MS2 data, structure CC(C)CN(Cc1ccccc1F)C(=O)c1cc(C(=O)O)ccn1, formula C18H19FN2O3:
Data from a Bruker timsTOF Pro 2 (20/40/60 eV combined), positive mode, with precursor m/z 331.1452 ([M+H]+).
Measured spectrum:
83.030 (3.5), 109.045 (100.0) = C7H6F+, 185.063 (3.8), 186.071 (13.4), 200.051 (6.0)
285.140 (32.7) = C17H18FN2O+, 303.151 (5.2) = C17H20FN2O2+, 313.135 (7.3) = C18H18FN2O2+, 331.146 (23.2) = C18H20FN2O3+
